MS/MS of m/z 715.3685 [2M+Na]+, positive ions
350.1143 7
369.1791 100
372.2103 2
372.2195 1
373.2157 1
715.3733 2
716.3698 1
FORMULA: C19H26N2O4
PRECURSOR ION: C38H52N4NaO8+
FRAGMENTS: 369.1791 C19H26N2NaO4+
INSTRUMENT: Bruker timsTOF Pro 2
COLLISION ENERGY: 20 eV
CCS: 262.9
